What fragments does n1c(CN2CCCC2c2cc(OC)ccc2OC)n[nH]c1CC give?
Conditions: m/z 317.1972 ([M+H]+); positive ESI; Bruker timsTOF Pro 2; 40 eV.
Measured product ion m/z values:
ABUNDANT (>30%) | 110.0718 [C5H8N3+] 121.0653 [C8H9O+] 137.0603 [C8H9O2+] 151.0758 [C9H11O2+] 160.0888 [C9H10N3+] 161.0604 [C10H9O2+] 176.0837 191.1073 [C12H15O2+]
LESS ABUNDANT (5-30%) | 91.0547 [C7H7+] 98.0719 [C4H8N3+] 149.0603 [C9H9O2+] 159.0810 [C11H11O+]
